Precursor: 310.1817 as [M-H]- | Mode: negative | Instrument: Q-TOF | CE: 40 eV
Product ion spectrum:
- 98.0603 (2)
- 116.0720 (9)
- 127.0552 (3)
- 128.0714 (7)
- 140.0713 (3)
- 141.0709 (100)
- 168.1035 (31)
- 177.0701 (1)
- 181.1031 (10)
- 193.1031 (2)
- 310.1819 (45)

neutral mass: 311.1885
precursor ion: C20H24NO2-
fragments: 181.1031 C14H13-; 168.1035 C9H14NO2-; 141.0709 C11H9-; 128.0714 C6H10NO2-; 116.0720 C5H10NO2-
formula: C20H25NO2
rdbe: 9
groups: carboxylic acid; tertiary amine; benzene ring; pyrrolidine
smiles: O=C(O)CCCCN1CCCC1Cc1ccc2ccccc2c1
